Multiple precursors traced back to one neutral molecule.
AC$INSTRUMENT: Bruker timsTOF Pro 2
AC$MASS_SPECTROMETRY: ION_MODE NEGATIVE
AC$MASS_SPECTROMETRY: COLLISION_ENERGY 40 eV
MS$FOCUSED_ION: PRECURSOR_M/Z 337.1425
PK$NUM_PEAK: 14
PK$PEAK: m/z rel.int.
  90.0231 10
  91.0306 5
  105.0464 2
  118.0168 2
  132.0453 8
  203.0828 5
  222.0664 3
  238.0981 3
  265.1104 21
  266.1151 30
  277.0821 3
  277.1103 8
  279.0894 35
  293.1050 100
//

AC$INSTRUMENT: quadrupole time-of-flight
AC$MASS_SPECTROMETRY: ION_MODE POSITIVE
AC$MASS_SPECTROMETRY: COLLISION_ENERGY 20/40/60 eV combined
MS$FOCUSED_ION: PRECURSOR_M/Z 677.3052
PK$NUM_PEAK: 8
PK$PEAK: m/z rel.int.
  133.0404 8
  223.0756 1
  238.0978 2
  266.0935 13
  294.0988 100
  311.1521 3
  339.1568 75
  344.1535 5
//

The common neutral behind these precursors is 338.1498 from 337.1425 as [M-H]-; 338.1490 from 677.3052 as [2M+H]+.
Suggest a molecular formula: C17H18N6O2. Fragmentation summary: from the [M-H]- precursor, 279.0894 C15H11N4O2-; 203.0828 C11H11N2O2-; 132.0453 C8H6NO-. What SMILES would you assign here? CCNC(=O)c1ccc(C)c(NC(=O)c2cnc3c(c2)nnn3C)c1. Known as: N-[5-(ethylcarbamoyl)-2-methylphenyl]-3-methyl-3H-[1,2,3]triazolo[4,5-b]pyridine-6-carboxamide.
